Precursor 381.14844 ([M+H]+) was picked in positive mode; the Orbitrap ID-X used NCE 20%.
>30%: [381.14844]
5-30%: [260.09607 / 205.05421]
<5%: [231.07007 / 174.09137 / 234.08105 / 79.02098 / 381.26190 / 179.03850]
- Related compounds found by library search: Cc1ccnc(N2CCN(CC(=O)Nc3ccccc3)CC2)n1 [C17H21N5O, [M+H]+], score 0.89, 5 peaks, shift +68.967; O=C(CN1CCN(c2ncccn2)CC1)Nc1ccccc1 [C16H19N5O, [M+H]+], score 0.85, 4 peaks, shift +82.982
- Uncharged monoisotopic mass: 380.1419
- Possible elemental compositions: C14H27ClF2O7 (-0.5 ppm), C19H20N6OS (-2.0 ppm), C13H22ClF5N4O (+2.5 ppm); 57 CHNOPSFCl formulas within 5 ppm
- Neutral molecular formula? C19H20N6OS
- In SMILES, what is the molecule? n1ccsc1-c1nccc(N2CCN(CC(=O)Nc3ccccc3)CC2)n1
